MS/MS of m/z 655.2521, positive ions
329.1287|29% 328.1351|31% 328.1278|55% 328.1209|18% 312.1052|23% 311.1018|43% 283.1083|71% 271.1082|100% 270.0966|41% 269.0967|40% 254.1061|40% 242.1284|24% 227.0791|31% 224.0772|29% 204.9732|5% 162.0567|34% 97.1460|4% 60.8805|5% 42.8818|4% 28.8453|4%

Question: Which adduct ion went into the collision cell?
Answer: [2M+H]+
Question: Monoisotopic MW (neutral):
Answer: 327.1219
Question: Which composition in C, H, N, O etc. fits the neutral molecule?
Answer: C17H17N3O4
Question: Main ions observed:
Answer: 328.1278 C17H18N3O4+; 311.1018 C17H15N2O4+; 283.1083 C16H15N2O3+; 271.1082 C15H15N2O3+; 162.0567 C9H8NO2+
Question: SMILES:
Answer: NC(=O)COc1ccc(NC(=O)c2cc(C3CC3)[nH]c(=O)c2)cc1
Question: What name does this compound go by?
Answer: N-[4-(carbamoylmethoxy)phenyl]-6-cyclopropyl-2-oxo-1,2-dihydropyridine-4-carboxamide
Question: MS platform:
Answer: Bruker timsTOF Pro 2
Question: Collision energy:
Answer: 60 eV
Question: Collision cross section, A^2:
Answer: 288.2
